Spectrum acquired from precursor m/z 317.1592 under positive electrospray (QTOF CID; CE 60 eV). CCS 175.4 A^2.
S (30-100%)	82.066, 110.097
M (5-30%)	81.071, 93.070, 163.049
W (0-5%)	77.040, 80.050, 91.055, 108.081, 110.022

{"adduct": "[M+H]+", "formula": "C14H19F3N4O", "smiles": "Cn1nc(CNC(=O)C23CCCC2NCC3)cc1C(F)(F)F"}
